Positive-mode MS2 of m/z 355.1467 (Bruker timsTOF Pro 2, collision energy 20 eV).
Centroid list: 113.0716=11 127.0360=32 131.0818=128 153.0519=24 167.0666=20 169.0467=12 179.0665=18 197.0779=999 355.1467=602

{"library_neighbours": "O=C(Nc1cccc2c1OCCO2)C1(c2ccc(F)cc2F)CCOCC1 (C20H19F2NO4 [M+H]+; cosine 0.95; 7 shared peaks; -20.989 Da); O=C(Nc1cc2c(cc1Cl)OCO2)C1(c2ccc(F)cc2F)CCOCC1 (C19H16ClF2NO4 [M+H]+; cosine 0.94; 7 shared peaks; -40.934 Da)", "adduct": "[M+H]+", "neutral_mass": "354.1391", "formula": "C17H20F2N2O4", "smiles": "NC(=O)C1(O)CCN(C(=O)C2(c3ccc(F)cc3F)CCOCC2)C1", "name": "1-[4-(2,4-difluorophenyl)oxane-4-carbonyl]-3-hydroxypyrrolidine-3-carboxamide"}
